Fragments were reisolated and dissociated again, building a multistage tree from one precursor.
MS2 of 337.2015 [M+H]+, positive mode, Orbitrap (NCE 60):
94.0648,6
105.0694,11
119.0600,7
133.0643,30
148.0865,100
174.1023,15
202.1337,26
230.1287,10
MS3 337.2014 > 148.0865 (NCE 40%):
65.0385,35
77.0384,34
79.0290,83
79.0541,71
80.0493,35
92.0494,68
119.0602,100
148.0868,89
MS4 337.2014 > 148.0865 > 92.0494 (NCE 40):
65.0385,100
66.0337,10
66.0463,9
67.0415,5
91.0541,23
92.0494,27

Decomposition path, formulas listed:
C20H25N4O+ -(C12H15NO)-> C8H10N3+ -(C2H4N2)-> C6H6N+
Question: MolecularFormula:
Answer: C20H24N4O
Question: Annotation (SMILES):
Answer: c1cc(C)cc(NC(=O)C2CCN(c3ccc(C4CC4)nn3)CC2)c1
